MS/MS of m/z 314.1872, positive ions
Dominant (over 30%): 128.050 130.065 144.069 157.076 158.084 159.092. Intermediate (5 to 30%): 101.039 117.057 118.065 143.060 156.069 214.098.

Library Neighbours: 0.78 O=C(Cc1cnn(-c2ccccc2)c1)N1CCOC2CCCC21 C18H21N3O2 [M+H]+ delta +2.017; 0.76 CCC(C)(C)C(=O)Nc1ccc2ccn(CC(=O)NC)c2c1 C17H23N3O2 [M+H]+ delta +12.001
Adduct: [M+H]+
Candidate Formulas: C15H24FN3O3 (-0.8 ppm), C18H23N3O2 (+2.9 ppm), C13H23F4N3O (+7.0 ppm), C15H24F5N (-9.5 ppm); 26 CHNOPSFCl formulas within 10 ppm
Formula: C18H23N3O2
Fragments: 159.092 C10H11N2+; 158.084 C10H10N2+; 144.069 C9H8N2+; 130.065 C9H8N+; 128.050 C9H6N+
Smiles: CNc1cc(C(=O)N2CCCC(COC)C2)c2ccccc2n1
Instrument: Bruker timsTOF Pro 2
Collision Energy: 60 eV
Ccs: 177.7
